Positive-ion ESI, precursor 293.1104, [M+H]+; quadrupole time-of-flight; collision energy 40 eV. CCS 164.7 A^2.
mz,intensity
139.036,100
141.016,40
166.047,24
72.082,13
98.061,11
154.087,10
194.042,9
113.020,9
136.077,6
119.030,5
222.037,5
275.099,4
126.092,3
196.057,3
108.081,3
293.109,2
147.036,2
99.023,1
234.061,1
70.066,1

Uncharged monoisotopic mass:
292.1023
Precursor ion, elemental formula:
C15H15F2N2O2+
Main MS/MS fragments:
194.042 C10H6F2NO+, 166.047 C9H6F2N+, 113.020 C6H3F2+, 98.061 C5H8NO+, 72.082 C4H10N+
Can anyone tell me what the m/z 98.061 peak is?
C5H8NO+
If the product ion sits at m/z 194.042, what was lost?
C5H9NO
Formula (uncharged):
C15H14F2N2O2
Degree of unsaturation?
9
Structural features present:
amide; benzene ring; pyrrolidine; aryl fluoride
Proposed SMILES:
O=C(Cc1coc(-c2ccc(F)c(F)c2)n1)N1CCCC1
